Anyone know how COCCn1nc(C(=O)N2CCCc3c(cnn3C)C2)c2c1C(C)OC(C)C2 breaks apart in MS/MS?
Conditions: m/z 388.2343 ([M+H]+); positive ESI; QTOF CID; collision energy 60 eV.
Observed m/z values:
# Mass|Abundance|assignment
77.040|2|
92.050|2|C6H6N+
109.077|19|C6H9N2+
133.077|6|C8H9N2+
135.056|100|C7H7N2O+
135.093|4|C8H11N2+
149.072|10|C8H9N2O+
161.035|3|C8H5N2O2+
161.072|11|C9H9N2O+
179.082|28|C9H11N2O2+
193.098|75|C10H13N2O2+
237.125|35|C12H17N2O3+
Collision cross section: 191.6
